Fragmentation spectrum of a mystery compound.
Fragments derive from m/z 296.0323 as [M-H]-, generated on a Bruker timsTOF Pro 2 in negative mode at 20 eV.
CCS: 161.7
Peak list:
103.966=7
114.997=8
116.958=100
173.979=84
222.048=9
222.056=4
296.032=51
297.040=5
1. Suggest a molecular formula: C12H12FN3OS2
2. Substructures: amide, thioether, benzene ring, aryl fluoride
3. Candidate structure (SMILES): O=C(CSc1nncs1)NCCc1ccccc1F
